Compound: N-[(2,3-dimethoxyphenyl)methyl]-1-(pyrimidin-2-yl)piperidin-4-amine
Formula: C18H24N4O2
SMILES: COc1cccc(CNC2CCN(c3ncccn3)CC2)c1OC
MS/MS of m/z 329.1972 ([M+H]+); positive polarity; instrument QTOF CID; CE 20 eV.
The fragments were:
strong (>30%): 151.076 [C9H11O2+]
medium (5-30%): 136.052 162.103 [C9H12N3+] 329.198 [C18H25N4O2+]
weak (<5%): 122.072 [C6H8N3+]
